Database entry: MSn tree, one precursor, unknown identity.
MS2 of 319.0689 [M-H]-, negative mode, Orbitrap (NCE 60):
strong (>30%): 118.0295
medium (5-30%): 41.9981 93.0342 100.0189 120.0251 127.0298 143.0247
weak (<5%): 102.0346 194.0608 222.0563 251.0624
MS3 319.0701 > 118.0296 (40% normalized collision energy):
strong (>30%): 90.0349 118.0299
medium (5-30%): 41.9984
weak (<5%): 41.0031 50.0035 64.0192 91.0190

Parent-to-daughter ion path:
C16H10F3N2O2- -(C9H6F3NO)-> C7H4NO-
What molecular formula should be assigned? C16H11F3N2O2. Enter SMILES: N#Cc1ccc(CNC(=O)c2ccccc2OC(F)F)c(F)c1. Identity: N-[(4-cyano-2-fluorophenyl)methyl]-2-(difluoromethoxy)benzamide.
